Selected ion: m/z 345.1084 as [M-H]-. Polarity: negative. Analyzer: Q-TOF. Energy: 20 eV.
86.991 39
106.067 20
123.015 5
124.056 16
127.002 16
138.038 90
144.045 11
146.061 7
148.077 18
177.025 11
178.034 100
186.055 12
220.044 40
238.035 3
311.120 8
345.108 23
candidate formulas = C9H21F2N6O2PS (+1.3 ppm), C18H19FN2O2S (+1.6 ppm), C13H22N4O3S2 (+6.8 ppm), C12H20Cl2N8 (-9.0 ppm), C15H15FN6O3 (-9.5 ppm); 90 CHNOPSFCl formulas within 10 ppm
formula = C18H19FN2O2S
smiles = Cc1ccc(NC(=O)CSCC(=O)N(C)c2ccccc2F)cc1
name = N-(2-fluorophenyl)-N-methyl-2-({[(4-methylphenyl)carbamoyl]methyl}sulfanyl)acetamide
